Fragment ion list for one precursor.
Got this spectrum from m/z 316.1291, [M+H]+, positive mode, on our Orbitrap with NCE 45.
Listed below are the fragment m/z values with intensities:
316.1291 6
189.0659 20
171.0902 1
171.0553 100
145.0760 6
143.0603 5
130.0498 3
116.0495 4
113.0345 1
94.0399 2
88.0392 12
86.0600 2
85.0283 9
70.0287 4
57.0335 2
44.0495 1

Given [M+H]+, one obtains M = 316.1291 - 1.0073 = 315.1218 Da.
Note: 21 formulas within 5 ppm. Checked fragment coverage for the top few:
C16H17N3O4 -0.3 ppm, 99%
C8H19ClFN7O3 -1.2 ppm, 92%
C10H18N7O3P +3.0 ppm, 41%
C9H14FN9O3 +4.6 ppm, 99%
Parsimony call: C16H17N3O4 (-0.3 ppm, RDBE 10) beats C9H14FN9O3, which covers the fragments equally but needs more heteroatom kinds.
The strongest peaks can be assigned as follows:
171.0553 C10H7N2O+, loss of C6H11NO3
145.0760 C9H9N2+, loss of C7H9NO4
143.0603 C9H7N2+, loss of C7H11NO4
130.0498 C5H8NO3+, loss of C11H10N2O
88.0392 C3H6NO2+, loss of C13H12N2O2
85.0283 C4H5O2+, loss of C12H13N3O2
70.0287 C3H4NO+, loss of C13H14N2O3
These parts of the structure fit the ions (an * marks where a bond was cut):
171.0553 *C(=O)c1cncn1-c1ccccc1
145.0760 *c1cncn1-c1ccccc1
143.0603 *c1cncn1-c1ccccc1
85.0283 *CC(*)CC(=O)O
Answer: 2-[4-(1-phenyl-1H-imidazole-5-carbonyl)morpholin-2-yl]acetic acid; C16H17N3O4; O=C(O)CC1CN(C(=O)c2cncn2-c2ccccc2)CCO1
Stereochemistry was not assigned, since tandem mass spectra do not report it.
